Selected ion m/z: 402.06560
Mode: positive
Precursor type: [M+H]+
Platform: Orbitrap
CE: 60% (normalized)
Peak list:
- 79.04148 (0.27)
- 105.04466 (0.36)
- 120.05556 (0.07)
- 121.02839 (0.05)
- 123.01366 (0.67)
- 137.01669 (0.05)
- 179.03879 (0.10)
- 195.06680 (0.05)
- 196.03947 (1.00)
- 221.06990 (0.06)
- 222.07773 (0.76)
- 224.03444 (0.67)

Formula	C20H11N5O3S
Smiles	N=C1C(=Cc2coc3ccccc3c2=O)C(=O)N=C2SC(c3ccncc3)=NN12
